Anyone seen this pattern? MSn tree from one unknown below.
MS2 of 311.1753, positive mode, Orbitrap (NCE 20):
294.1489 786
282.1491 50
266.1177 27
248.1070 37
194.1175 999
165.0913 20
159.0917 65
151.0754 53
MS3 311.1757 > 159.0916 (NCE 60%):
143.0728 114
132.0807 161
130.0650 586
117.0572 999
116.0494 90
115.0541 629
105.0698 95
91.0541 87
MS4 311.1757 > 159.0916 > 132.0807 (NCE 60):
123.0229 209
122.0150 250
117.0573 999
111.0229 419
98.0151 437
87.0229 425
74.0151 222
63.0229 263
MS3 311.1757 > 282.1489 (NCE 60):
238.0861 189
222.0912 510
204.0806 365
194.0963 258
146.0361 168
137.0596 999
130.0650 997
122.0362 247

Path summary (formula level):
C19H23N2O2+ -(C9H12O2)-> C10H11N2+ -(CHN)-> C9H10N+
C19H23N2O2+ -(CH3N)-> C18H20NO2+
ADDUCT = [M+H]+
FORMULA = C19H22N2O2
SMILES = CCOc1ccc(C(CN)c2c[nH]c3ccccc23)cc1OC
